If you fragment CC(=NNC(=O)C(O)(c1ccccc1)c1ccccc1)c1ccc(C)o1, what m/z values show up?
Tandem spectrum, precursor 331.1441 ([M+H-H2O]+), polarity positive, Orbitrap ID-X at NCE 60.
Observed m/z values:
[180.081 (100) 53.038 (76) 122.060 (50) 165.070 (43) 95.049 (30) 108.044 (22) 153.070 (18) 123.068 (15) 105.044 (11) 208.076 (10) 166.078 (7) 77.038 (7) 109.076 (7) 124.075 (7) 152.062 (5) 206.060 (5)]
